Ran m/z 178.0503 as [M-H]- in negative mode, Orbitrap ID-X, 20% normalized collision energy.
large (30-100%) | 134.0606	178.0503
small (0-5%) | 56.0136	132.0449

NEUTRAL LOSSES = CO2 (carbon dioxide) to 134.0606
FORMULA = C9H9NO3
CLASS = Benzene and substituted derivatives / Benzoic acids and derivatives
GROUPS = carboxylic acid; amide; benzene ring
SMILES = O=C(O)CNC(=O)c1ccccc1
NAME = Hippuric acid
REPORTED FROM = Homo sapiens
